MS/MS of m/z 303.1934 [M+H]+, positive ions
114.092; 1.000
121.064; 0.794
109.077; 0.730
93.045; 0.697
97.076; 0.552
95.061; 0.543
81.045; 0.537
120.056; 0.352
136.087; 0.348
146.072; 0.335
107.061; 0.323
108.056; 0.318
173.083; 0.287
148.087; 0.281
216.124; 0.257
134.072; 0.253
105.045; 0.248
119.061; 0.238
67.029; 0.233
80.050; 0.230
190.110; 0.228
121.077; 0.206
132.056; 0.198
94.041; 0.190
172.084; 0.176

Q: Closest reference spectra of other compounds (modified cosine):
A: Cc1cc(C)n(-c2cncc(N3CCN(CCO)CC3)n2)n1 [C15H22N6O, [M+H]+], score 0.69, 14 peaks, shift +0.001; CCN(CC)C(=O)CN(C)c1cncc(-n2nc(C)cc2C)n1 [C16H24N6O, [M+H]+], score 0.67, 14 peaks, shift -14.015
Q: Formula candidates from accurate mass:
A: C15H22N6O (+2.0 ppm), C14H27ClN4O (-4.0 ppm), C20H24F2 (+5.0 ppm), C17H28F2S (-6.1 ppm), C14H26N2O5 (+6.5 ppm); 16 CHNOPSFCl formulas within 10 ppm
Q: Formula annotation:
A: C15H22N6O
Q: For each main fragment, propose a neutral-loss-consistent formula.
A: 120.056 C6H6N3+; 114.092 C6H12NO+; 109.077 C6H9N2+; 107.061 C6H7N2+; 97.076 C5H9N2+; 95.061 C5H7N2+; 93.045 C5H5N2+; 81.045 C4H5N2+
Q: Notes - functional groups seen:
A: amide, pyrazole
Q: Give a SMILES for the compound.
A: Cc1cc(C)n(-c2cncc(NCCNC(=O)C(C)C)n2)n1
Q: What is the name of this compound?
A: N-(2-{[6-(3,5-dimethyl-1H-pyrazol-1-yl)pyrazin-2-yl]amino}ethyl)-2-methylpropanamide
Q: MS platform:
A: Bruker timsTOF Pro 2
Q: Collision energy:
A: 60 eV
Q: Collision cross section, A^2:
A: 169.4
